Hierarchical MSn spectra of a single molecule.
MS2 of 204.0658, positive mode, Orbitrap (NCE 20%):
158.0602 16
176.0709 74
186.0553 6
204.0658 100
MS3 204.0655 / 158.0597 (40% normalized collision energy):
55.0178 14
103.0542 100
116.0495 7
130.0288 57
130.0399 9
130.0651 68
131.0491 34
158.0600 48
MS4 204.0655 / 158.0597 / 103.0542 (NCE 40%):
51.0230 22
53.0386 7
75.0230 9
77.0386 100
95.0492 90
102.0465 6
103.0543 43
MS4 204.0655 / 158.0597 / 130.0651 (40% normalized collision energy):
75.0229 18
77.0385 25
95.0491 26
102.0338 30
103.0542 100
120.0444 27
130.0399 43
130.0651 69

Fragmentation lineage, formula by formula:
C11H10NO3+, minus CH2O2 gives C10H8NO+, minus C2HNO gives C8H7+
C11H10NO3+, minus CH2O2 gives C10H8NO+, minus CO gives C9H8N+
ADDUCT: [M+H]+
FORMULA: C11H9NO3
NAME: 4-Methyl-1-oxo-1,2-dihydroisoquinoline-3-carboxylic acid
SMILES: Cc1c(C(=O)O)[nH]c(=O)c2ccccc12
